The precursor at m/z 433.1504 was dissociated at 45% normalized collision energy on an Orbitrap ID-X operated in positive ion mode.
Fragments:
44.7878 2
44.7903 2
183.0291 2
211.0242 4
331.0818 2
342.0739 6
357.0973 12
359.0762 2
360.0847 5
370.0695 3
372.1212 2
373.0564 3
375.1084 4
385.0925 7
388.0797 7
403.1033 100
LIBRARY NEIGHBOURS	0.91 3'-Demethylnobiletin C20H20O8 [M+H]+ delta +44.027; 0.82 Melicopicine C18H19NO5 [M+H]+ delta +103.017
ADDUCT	[M+H]+
NEUTRAL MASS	432.1420
FORMULA	C22H24O9
NP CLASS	Shikimates and Phenylpropanoids / Flavonoids / Flavonols
SMILES	COc1cc(-c2oc3c(OC)c(OC)cc(OC)c3c(=O)c2OC)cc(OC)c1OC
NAME	Hibiscetin heptamethyl ether
